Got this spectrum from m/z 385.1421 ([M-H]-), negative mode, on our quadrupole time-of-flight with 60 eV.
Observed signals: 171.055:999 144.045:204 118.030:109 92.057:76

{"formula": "C21H18N6O2", "groups": "amide; benzene ring", "smiles": "Cc1nnc(-c2cccc(NC(=O)c3ccc(=O)n(-c4ccccc4)n3)c2)n1C"}
